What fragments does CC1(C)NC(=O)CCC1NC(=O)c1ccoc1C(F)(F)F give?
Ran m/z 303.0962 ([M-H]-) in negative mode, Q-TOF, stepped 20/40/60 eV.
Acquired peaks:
+++ [over 30%]: 135.0068 [C5H2F3O-]; 303.0962 [C13H14F3N2O3-] | ++ [5 to 30%]: 87.0051 [C4HF2-]; 115.0006 [C5HF2O-]; 167.0829 [C8H11N2O2-] | + [up to 5%]: 66.9989
